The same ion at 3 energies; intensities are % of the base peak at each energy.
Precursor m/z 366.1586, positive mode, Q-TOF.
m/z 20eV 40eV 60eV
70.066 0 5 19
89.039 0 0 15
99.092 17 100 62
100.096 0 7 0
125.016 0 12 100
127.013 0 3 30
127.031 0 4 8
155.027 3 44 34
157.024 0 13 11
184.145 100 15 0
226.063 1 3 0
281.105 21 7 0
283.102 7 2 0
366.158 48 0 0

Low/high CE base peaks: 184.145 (C9H18N3O+) / 125.016 (C7H6Cl+).
Q: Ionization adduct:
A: [M+H]+
Q: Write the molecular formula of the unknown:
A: C18H24ClN3O3
Q: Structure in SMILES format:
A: COc1ccc(Cl)cc1CC(=O)N1CCN(CC(=O)NC2CC2)CC1
